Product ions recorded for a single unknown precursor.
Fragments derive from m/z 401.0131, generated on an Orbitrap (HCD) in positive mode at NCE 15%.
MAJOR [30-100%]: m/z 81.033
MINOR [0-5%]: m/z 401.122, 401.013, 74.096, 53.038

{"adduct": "[M+H]+", "formula": "C18H13BrN2O4", "smiles": "CCc1nc2oc3ccc(Br)cc3c(=O)c2c(=O)n1Cc1ccco1"}
